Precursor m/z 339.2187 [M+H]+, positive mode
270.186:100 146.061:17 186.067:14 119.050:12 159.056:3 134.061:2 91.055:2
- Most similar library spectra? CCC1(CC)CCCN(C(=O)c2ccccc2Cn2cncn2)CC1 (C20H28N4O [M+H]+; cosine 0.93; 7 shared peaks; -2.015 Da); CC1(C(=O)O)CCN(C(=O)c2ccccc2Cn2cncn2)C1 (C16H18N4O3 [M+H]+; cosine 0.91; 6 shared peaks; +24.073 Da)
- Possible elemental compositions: C20H26N4O (+2.3 ppm), C10H24F2N10O (+3.4 ppm), C20H34S2 (+3.6 ppm), C16H34O5S (-3.8 ppm), C13H31N4O4P (+9.3 ppm); 24 CHNOPSFCl formulas within 10 ppm
- Composition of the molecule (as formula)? C20H26N4O
- Can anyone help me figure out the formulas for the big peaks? 270.186 C18H24NO+, 186.067 C10H8N3O+, 146.061 C9H8NO+, 119.050 C8H7O+
- Which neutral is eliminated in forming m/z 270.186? C2H3N3
- Give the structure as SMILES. O=C(c1ccccc1Cn1cncn1)N1CCC2(CCCCC2)CC1
- Which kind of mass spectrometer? Bruker timsTOF Pro 2
- Collision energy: 40 eV
- Collision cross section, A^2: 190.1
